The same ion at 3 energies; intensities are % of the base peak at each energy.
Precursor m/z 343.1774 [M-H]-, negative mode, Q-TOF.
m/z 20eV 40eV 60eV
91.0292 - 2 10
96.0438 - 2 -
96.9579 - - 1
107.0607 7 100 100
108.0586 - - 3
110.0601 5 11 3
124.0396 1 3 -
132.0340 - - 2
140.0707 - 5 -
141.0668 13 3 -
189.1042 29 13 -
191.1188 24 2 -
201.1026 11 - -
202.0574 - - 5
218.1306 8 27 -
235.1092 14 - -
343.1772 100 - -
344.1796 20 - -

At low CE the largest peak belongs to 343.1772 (C18H23N4O3-); by high CE, 107.0607 (C6H7N2-) is largest.
Q: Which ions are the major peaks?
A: 235.1092 C12H15N2O3-, 218.1306 C12H16N3O-, 201.1026 C12H13N2O-, 191.1188 C11H15N2O-, 189.1042 C11H13N2O-, 141.0668 C6H9N2O2-, 110.0601 C6H8NO-, 107.0607 C6H7N2-
Q: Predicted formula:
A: C18H24N4O3
Q: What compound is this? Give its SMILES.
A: Cc1cccc(NC(=O)C2CCCN(C(=O)C3CCCC(=O)N3)C2)n1
